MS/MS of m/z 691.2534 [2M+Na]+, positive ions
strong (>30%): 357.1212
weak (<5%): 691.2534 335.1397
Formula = C20H18N2O3
Fragments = 357.1212 C20H18N2NaO3+
Instrument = Bruker timsTOF Pro 2
Collision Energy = 20 eV
Ccs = 247.7
